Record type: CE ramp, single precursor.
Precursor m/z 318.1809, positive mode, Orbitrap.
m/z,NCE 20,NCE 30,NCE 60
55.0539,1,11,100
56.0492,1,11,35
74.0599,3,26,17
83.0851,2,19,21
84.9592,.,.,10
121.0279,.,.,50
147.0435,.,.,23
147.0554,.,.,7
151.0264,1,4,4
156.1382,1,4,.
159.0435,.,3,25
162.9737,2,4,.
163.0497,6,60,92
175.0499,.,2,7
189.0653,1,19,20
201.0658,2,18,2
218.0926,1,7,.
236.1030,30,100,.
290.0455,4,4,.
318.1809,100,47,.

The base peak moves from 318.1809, C17H24N3O3+, at the lowest energy to 55.0539, C4H7+, at the highest.
Q: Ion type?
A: [M+H]+
Q: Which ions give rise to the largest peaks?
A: 236.1030 C11H14N3O3+, 201.0658 C11H9N2O2+, 189.0653 C10H9N2O2+, 163.0497 C8H7N2O2+, 159.0435 C10H7O2+, 147.0435 C9H7O2+, 83.0851 C6H11+, 74.0599 C3H8NO+
Q: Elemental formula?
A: C17H23N3O3
Q: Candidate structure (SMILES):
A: OC(CNC1CCCCC1)COc1ccc(-c2nnco2)cc1
